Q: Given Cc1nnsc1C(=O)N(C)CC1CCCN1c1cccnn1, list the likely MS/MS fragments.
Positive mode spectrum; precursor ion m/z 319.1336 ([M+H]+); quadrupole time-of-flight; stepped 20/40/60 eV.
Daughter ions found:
mz,intensity,formula
98.991,4,
108.056,17,C5H6N3+
120.056,11,C6H6N3+
134.072,11,C7H8N3+
162.103,100,C9H12N3+
231.161,4,
291.128,5,
319.134,3,C14H19N6OS+
